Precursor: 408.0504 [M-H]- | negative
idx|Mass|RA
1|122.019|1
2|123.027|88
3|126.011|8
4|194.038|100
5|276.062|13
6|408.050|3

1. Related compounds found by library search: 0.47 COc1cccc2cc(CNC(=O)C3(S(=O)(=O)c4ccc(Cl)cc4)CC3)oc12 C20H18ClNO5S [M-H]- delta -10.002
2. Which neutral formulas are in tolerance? C19H20ClNO3S2 (+0.9 ppm), C10H21Cl2N5O6S (-3.1 ppm), C9H12F5N7O4S (-3.6 ppm), C14H20NO9PS (-4.8 ppm); 224 CHNOPSFCl formulas within 10 ppm
3. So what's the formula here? C19H20ClNO3S2
4. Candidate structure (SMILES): N(CCSc1ccc(C)cc1)C(=O)C1(S(=O)(=O)c2ccc(Cl)cc2)CC1
5. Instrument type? Bruker timsTOF Pro 2
6. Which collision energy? stepped 20/40/60 eV
7. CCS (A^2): 195.5
